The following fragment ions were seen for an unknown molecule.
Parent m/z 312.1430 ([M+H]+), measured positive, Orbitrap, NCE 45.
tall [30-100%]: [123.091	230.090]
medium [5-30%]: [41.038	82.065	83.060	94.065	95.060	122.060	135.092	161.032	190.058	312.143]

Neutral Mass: 311.1358
Precursor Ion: C14H17F3N5+
Fragments: 230.090 C10H11F3N3+, 190.058 C7H7F3N3+, 123.091 C7H11N2+
Formula: C14H16F3N5
Rdbe: 8
Groups: imidazole; pyrimidine; trifluoromethyl
Smiles: Cc1nc(N2CC(Cn3ccnc3C)C2)cc(C(F)(F)F)n1
